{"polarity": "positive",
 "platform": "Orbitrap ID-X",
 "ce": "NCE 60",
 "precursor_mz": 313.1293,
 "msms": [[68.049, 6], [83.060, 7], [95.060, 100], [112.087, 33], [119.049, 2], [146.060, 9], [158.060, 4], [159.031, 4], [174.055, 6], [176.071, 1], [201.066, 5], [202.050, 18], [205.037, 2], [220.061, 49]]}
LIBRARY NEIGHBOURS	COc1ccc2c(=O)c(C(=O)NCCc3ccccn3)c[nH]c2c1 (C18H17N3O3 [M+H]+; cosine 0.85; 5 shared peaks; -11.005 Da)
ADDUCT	[M+H]+
CANDIDATE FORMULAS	C14H18F2N4S (0.0 ppm), C16H16N4O3 (-0.7 ppm), C9H16N10OS (-2.9 ppm); 23 CHNOPSFCl formulas within 5 ppm
FORMULA	C16H16N4O3
FRAGMENTS	202.050 C11H8NO3+; 201.066 C11H9N2O2+; 174.055 C10H8NO2+; 159.031 C9H5NO2+; 146.060 C9H8NO+; 112.087 C5H10N3+; 95.060 C5H7N2+; 83.060 C4H7N2+
SMILES	COc1ccc2c(=O)c(C(=O)NCCc3cnc[nH]3)c[nH]c2c1
